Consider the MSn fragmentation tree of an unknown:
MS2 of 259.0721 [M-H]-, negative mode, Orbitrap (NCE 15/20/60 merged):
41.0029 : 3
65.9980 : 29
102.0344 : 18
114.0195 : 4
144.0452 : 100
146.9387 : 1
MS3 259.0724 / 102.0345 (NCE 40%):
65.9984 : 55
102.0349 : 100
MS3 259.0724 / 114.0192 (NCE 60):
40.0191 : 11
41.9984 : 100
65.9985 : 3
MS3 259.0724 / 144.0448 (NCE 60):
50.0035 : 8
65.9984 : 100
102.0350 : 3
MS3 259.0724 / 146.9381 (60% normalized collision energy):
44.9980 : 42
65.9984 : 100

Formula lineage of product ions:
C13H11N2O4-, minus C9H7NO gives C4H4NO3-
C13H11N2O4-, minus C4H5NO3 gives C9H6NO-
{"formula": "C13H12N2O4", "name": "(5-Phenylisoxazole-3-carbonyl)-L-alanine", "smiles": "CC(NC(=O)c1cc(-c2ccccc2)on1)C(=O)O"}
